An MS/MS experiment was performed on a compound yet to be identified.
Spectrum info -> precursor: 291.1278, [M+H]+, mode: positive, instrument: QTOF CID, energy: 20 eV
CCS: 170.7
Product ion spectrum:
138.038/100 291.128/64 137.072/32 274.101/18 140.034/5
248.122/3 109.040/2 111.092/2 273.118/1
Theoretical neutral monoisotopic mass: 290.1201. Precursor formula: C14H19N4OS+. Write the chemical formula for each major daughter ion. 274.101 C14H16N3OS+; 138.038 C7H8NS+; 137.072 C7H9N2O+. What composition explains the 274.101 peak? C14H16N3OS+. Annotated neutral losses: H3N (ammonia) to 274.101. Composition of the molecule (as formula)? C14H18N4OS. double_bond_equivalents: 8. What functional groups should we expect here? amide; pyrazole; thiazole. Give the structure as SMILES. CCn1nc(C)cc1C(=O)NCc1csc(C2CC2)n1.
